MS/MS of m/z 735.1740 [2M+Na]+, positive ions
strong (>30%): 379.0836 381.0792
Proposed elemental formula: C19H17ClN2O3
Degrees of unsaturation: 12
Instrument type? Bruker timsTOF Pro 2
CE: stepped 20/40/60 eV
CCS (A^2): 266.1
